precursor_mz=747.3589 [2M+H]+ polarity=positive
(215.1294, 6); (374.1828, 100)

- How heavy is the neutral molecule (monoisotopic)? 373.1750
- Composition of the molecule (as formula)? C18H23N5O4
- Hydrogen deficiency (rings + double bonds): 10
- Any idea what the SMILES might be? Cc1cc(C)nc(-n2nc(C)c(CC(=O)N3CCOC(C(=O)O)C3)c2C)n1
- Which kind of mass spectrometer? Bruker timsTOF Pro 2
- Collision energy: stepped 20/40/60 eV
- CCS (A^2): 255.0
